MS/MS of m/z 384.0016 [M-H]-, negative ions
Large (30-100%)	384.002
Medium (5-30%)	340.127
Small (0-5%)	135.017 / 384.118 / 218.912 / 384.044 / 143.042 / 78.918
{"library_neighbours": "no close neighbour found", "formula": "C14H16BrN3O3S", "groups": "sulfonamide, benzene ring, pyrazole, aryl bromide", "smiles": "O=S(=O)(Nc1cnn(CC2CCCO2)c1)c1cccc(Br)c1", "instrument": "Orbitrap ID-X", "collision_energy": "20% (normalized)"}
